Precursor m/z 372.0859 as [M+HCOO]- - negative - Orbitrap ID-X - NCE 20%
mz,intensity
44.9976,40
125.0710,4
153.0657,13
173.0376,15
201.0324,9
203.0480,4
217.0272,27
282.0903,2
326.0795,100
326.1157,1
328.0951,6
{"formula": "C13H17N3O5S", "fragments": "328.0951 C13H18N3O5S-; 326.0795 C13H16N3O5S-; 217.0272 C7H9N2O4S-; 201.0324 C7H9N2O3S-; 173.0376 C6H9N2O2S-; 153.0657 C7H9N2O2-; 125.0710 C6H9N2O-; 44.9976 CHO2-", "smiles": "CCN1C=C(C(=O)OCc2c(C)noc2C)C(C)=NS1(=O)=O", "name": "(3,5-DIMETHYL-4-ISOXAZOLYL)METHYL 2-ETHYL-5-METHYL-2H-1,2,6-THIADIAZINE-4-CARBOXYLATE 1,1-DIOXIDE"}
